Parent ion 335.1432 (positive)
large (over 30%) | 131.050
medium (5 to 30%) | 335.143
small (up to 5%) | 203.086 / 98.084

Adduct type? [M+H]+. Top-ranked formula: C17H22N2O3S. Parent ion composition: C17H23N2O3S+. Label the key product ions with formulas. 131.050 C9H7O+. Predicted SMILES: C1CC1S(=O)(=O)N1CCCN(Cc2cc3ccccc3o2)CC1. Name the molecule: 1-[(1-benzofuran-2-yl)methyl]-4-(cyclopropanesulfonyl)-1,4-diazepane. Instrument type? Bruker timsTOF Pro 2. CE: 20 eV. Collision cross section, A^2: 176.5.
